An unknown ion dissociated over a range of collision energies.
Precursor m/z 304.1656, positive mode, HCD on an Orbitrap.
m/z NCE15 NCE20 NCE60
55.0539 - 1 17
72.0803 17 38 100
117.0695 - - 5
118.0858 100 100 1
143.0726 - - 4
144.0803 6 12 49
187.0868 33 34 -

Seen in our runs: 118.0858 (C5H12NO2+) tops the low-energy scan, 72.0803 (C4H10N+) tops the high-energy scan.
1. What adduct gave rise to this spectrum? [M+H]+
2. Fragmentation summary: 187.0868 C11H11N2O+; 144.0803 C10H10N+; 118.0858 C5H12NO2+; 72.0803 C4H10N+; 55.0539 C4H7+
3. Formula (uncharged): C16H21N3O3
4. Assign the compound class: Organic acids and derivatives > Carboxylic acids and derivatives
5. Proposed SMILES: CC(C)C(NC(=O)NCCc1c[nH]c2ccccc12)C(=O)O
